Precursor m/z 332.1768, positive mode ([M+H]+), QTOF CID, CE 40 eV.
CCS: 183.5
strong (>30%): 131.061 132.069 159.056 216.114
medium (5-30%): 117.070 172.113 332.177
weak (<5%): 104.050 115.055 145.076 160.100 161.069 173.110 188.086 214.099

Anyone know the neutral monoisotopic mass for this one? 331.1685. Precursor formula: C21H22N3O+. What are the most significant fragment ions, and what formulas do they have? 216.114 C12H14N3O+, 172.113 C12H14N+, 159.056 C9H7N2O+, 132.069 C8H8N2+, 131.061 C8H7N2+, 117.070 C9H9+. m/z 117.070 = C9H9+. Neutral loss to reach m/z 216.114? C9H8. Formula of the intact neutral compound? C21H21N3O. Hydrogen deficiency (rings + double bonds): 13. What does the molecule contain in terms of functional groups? amide, benzene ring, pyridine. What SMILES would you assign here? O=C(Cc1c[nH]c2ncccc12)N(C1CC1)C1CCc2ccccc21.
